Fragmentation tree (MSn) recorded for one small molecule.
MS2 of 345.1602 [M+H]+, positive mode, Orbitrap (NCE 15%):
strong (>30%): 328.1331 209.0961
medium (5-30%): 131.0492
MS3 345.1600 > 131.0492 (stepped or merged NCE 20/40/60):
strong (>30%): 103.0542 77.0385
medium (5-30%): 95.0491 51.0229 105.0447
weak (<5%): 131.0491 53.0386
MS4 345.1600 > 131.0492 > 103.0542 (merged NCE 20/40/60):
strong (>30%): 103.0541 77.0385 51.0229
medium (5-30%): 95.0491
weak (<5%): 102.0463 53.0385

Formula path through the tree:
C22H21N2O2+ -(C13H14N2O)-> C9H7O+ -(CO)-> C8H7+
{"formula": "C22H20N2O2", "smiles": "NC(=O)c1ccccc1NC(=O)c1ccccc1CCc1ccccc1"}
